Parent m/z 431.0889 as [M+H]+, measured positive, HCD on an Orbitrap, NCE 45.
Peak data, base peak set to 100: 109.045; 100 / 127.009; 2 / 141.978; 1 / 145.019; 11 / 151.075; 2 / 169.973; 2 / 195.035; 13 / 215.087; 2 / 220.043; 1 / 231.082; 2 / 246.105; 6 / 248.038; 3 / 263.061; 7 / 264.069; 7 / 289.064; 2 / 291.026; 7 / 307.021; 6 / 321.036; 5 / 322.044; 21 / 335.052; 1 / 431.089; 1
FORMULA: C21H19FN2O3S2
SMILES: COc1ccc(-n2c(SCc3ccccc3F)nc3c(c2=O)SCC3)cc1OC
